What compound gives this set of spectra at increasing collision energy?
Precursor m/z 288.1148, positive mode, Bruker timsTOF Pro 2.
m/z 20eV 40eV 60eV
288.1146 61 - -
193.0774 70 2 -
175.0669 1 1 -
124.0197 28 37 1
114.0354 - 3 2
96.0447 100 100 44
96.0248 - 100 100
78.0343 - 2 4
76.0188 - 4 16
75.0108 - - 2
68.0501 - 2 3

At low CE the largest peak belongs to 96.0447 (C5H6NO+); by high CE, 96.0248 (C5H3FN+) is largest.
Which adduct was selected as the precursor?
[M+H]+
MS2 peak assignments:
193.0774 C10H10FN2O+; 124.0197 C6H3FNO+; 96.0447 C5H6NO+; 96.0248 C5H3FN+
Molecular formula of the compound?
C15H14FN3O2
Structure, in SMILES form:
O=C(c1ccc(F)cn1)N1CCC(Oc2cccnc2)C1
